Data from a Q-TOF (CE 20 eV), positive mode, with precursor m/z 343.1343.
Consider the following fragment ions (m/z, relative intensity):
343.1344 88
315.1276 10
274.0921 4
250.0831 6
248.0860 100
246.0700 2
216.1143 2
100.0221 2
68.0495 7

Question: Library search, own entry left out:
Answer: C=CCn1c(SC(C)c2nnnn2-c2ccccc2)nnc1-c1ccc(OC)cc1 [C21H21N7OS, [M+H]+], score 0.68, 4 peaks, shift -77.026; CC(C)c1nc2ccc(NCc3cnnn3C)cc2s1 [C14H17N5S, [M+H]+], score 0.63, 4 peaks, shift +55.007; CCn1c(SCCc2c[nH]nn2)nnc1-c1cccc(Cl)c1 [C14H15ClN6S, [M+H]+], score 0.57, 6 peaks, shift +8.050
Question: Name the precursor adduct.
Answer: [M+H]+
Question: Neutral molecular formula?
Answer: C16H18N6OS
Question: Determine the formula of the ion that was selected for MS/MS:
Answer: C16H19N6OS+
Question: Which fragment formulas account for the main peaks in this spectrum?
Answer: 248.0860 C12H14N3OS+
Question: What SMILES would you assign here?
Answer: n1nn(C)cc1CSc1nnc(-c2ccccc2OC)n1CC=C
